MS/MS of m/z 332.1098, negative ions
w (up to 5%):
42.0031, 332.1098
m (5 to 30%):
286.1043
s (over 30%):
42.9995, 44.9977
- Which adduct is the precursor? [M+HCOO]-
- Formula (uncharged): C18H14BNO2
- Formula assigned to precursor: C19H15BNO4-
- NEUTRAL_LOSSES: CH2O2 (formic acid from the adduct) to 286.1043
- How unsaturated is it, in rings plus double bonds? 13
- Identify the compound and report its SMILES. OB(O)c1ccc(-n2c3ccccc3c3ccccc32)cc1
- Instrument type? Orbitrap ID-X, MSn scans merged into one pseudo-MS2
- Collision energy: NCE 15/20/40/60 merged
